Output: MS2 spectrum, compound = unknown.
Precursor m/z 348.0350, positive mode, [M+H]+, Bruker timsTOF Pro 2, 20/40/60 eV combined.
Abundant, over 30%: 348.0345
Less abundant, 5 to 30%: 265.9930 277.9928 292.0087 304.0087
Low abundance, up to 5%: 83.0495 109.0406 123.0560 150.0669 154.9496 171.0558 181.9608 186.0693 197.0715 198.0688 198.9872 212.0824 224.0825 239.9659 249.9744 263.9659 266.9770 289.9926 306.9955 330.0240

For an [M+H]+ ion, the uncharged species has mass 348.0350 - 1.0073 = 347.0277 Da.
The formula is C15H14BrN3O2 (+2.3 ppm, RDBE 10).
Major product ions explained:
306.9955 C12H10BrN3O2+, loss of C3H5
304.0087 C13H11BrN3O+, loss of C2H4O
292.0087 C12H11BrN3O+, loss of C3H4O
277.9928 C11H9BrN3O+, loss of C4H6O
265.9930 C10H9BrN3O+, loss of C5H6O
These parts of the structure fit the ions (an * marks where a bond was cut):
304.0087 *C1CC(*)N1c1cc(Oc2ccccc2Br)ncn1
265.9930 *N(*)c1cc(Oc2ccccc2Br)ncn1
All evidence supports C15H14BrN3O2 with the connectivity Brc1ccccc1Oc1cc(N2C3COCC2C3)ncn1.
